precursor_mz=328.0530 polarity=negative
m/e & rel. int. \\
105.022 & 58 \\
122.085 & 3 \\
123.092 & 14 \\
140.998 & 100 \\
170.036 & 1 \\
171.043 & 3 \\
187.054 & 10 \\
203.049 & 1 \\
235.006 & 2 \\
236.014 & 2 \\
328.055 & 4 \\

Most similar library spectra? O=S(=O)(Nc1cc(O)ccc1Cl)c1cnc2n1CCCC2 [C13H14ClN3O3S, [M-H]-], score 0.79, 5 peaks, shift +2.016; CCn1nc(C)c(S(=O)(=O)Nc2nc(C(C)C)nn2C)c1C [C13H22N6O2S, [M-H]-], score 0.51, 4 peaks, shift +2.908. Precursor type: [M-H]-. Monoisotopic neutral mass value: 329.0601. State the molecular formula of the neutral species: C13H16ClN3O3S. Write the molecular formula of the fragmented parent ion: C13H15ClN3O3S-. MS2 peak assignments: 187.054 C7H11N2O2S-, 123.092 C7H11N2-, 122.085 C7H10N2-. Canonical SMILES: CC(C)Cn1cnc(S(=O)(=O)Nc2cc(O)ccc2Cl)c1. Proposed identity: N-(2-chloro-5-hydroxyphenyl)-1-(2-methylpropyl)-1H-imidazole-4-sulfonamide. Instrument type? Bruker timsTOF Pro 2. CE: 40 eV. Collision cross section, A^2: 175.3.
